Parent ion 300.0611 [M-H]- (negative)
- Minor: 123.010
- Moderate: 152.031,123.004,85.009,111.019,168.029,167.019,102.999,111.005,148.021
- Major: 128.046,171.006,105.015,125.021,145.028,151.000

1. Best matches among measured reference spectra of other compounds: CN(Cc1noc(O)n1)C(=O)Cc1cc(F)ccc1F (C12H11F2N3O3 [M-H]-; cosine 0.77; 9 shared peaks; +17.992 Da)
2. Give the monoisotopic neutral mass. 301.0674
3. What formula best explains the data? C12H10F3N3O3
4. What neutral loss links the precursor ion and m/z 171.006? C4H7N3O2
5. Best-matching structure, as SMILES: CC(NC(=O)Cc1cc(F)c(F)cc1F)c1noc(O)n1
6. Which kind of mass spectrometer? Bruker timsTOF Pro 2
7. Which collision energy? 60 eV
